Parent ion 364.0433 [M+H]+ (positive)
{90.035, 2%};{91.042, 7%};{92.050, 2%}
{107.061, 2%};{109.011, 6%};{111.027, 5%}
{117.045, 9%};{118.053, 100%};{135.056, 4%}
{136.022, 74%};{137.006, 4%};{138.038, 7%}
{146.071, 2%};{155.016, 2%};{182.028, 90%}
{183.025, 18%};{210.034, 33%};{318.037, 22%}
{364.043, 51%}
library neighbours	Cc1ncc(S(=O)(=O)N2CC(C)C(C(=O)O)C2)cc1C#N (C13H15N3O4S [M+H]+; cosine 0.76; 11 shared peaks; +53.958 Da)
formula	C15H13N3O4S2
groups	carboxylic acid; nitrile; sulfonamide; pyridine; thiophene
smiles	Cc1ncc(S(=O)(=O)N2CCc3sccc3C2C(=O)O)cc1C#N
name	5-[(5-cyano-6-methylpyridin-3-yl)sulfonyl]-4H,5H,6H,7H-thieno[3,2-c]pyridine-4-carboxylic acid
instrument	Bruker timsTOF Pro 2
collision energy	stepped 20/40/60 eV
ccs	184.3
